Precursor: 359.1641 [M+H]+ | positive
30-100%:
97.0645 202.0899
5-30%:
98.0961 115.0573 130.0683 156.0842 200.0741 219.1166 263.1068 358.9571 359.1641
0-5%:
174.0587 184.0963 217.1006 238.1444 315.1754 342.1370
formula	C16H26N2O5S
rdbe	5
instrument	Orbitrap ID-X
collision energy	20% (normalized)
